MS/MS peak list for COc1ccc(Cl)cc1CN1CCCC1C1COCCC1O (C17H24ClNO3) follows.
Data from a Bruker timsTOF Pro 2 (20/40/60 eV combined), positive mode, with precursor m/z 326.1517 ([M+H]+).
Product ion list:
strong: [125.016 [C7H6Cl+], 155.026 [C8H8ClO+], 326.152 [C17H25ClNO3+]]
medium: [89.039 [C7H5+], 91.055 [C7H7+], 99.000 [C5H4Cl+], 127.031 [C7H8Cl+]]
weak: [153.022]
